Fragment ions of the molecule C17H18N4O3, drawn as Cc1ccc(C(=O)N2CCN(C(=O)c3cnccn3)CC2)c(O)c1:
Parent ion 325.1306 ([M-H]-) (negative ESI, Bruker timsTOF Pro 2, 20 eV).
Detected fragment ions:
over 30%: [123.020 176.072 191.094 325.131]
5 to 30%: [201.103]
up to 5%: [79.030 122.036 148.052]
